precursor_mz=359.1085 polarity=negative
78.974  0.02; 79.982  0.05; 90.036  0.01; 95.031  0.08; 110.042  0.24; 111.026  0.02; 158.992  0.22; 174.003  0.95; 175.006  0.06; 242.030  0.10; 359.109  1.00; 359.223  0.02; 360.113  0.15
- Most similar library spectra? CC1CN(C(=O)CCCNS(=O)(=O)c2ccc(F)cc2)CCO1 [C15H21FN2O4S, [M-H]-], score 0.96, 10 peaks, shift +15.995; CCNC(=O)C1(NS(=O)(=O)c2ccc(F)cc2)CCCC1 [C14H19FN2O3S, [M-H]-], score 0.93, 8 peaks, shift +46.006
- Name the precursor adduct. [M-H]-
- Computed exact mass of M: 360.1155
- Formula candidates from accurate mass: C20H22Cl2N2 (-0.6 ppm), C15H21FN2O5S (+0.7 ppm), C10H22ClFN6O3S (+3.1 ppm); 107 CHNOPSFCl formulas within 10 ppm
- Suggest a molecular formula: C15H21FN2O5S
- What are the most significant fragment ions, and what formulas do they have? 242.030 C10H9FNO3S-; 174.003 C6H5FNO2S-; 158.992 C6H4FO2S-; 95.031 C6H4F-; 79.982 H2NO2S-
- Resolved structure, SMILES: O=C(CCCNS(=O)(=O)c1ccc(F)cc1)NC1(CO)CCOC1
- Instrument: Bruker timsTOF Pro 2
- Which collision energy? stepped 20/40/60 eV
- CCS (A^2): 177.8
